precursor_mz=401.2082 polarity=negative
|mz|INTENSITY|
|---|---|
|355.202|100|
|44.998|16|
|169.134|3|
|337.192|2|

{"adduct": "[M+HCOO]-", "neutral_mass": "356.2100", "formula": "C21H28N2O3", "smiles": "CC1(C)CCC(NC(=O)C2CC23CCOc2ccccc23)(C(N)=O)CC1", "instrument": "Orbitrap ID-X", "collision_energy": "NCE 20%"}
